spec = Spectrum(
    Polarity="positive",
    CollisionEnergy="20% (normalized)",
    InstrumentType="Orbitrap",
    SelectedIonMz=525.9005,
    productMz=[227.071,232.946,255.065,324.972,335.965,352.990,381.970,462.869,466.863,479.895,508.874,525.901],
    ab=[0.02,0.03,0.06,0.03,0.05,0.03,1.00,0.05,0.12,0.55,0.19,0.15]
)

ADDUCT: [M+H]+
FORMULA: C15H13I2NO4
SMILES: NC(Cc1ccc(Oc2ccc(O)c(I)c2)c(I)c1)C(=O)O
NAME: 3,3'-Diiodo-L-thyronine
MAIN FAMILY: Hominidae
